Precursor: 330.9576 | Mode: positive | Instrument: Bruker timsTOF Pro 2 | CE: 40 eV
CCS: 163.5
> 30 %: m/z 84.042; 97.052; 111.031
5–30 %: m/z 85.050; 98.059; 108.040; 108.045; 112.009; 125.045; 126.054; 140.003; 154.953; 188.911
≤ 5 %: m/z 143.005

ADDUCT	[M+H]+
FORMULA	C10H8BrClN4O2
RDBE	8
GROUPS	amide, benzene ring, aryl chloride, aryl bromide
NAME	2-(2-bromo-4-chlorophenoxy)-N-(4H-1,2,4-triazol-3-yl)acetamide
SMILES	C(=O)(COc1ccc(Cl)cc1Br)Nc1nnc[nH]1
